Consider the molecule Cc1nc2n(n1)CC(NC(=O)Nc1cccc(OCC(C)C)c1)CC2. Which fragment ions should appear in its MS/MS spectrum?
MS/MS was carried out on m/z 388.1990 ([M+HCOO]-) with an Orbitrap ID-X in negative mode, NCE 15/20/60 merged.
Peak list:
strong (>30%): 107.0374 164.1077 342.1931
medium (5-30%): 44.9978 108.0453 177.0776
weak (<5%): 41.9981
